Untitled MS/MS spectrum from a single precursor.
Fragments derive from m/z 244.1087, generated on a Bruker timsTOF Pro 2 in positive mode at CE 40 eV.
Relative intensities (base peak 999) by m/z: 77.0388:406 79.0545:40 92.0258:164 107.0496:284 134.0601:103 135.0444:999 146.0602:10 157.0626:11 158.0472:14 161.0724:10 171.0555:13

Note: [M+H]+ assumed; M = 244.1087 - 1.0073 = 243.1014 Da.
Elemental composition C13H13N3O2 (+2.7 ppm, RDBE 9), picked from 14 formulas within 10 ppm.
The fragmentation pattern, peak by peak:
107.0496 C7H7O+, loss of C6H7N3O
92.0258 C4H2N3+, loss of C9H12O2
79.0545 C6H7+, loss of C7H7N3O2
77.0388 C6H5+, loss of C7H9N3O2; phenyl
Product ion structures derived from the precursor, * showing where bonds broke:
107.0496 *c1ccc(OC)cc1
79.0545 *c1ccc(*)cc1
77.0388 *c1ccc(*)cc1
Hit: 5-(ethylamino)-2-(4-methoxyphenyl)-1,3-oxazole-4-carbonitrile, C13H13N3O2, CCNc1oc(-c2ccc(OC)cc2)nc1C#N
